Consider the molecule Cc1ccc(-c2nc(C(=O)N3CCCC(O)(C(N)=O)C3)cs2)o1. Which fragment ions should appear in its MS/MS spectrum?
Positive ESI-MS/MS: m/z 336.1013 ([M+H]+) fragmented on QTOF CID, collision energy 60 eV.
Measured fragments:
≤ 5 %: 107.037. 5–30 %: 164.017,192.012. > 30 %: 120.045.
